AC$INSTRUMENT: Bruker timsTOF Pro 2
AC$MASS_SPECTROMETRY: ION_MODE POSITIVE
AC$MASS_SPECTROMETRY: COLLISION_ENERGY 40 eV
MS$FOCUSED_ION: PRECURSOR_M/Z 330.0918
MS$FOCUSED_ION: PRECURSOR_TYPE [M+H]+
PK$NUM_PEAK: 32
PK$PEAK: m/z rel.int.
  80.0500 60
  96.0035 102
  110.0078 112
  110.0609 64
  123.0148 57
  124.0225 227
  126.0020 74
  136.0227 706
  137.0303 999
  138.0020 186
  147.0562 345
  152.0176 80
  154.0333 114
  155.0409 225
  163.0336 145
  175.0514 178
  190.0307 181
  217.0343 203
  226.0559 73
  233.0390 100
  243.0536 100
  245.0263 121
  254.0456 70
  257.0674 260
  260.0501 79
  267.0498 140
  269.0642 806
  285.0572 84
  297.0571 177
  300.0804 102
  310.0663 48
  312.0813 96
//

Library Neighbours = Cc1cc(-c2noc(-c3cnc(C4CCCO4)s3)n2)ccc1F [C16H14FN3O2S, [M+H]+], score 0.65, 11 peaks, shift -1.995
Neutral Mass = 329.0834
Formula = C16H15N3O3S
Fragments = 147.0562 C8H7N2O+; 137.0303 C7H7NS+; 136.0227 C7H6NS+
Rdbe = 11
Groups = methoxy; benzene ring; thiazole
Smiles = COc1ccc(-c2noc(-c3cnc(C4CCCO4)s3)n2)cc1
Name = 3-(4-methoxyphenyl)-5-[2-(oxolan-2-yl)-1,3-thiazol-5-yl]-1,2,4-oxadiazole
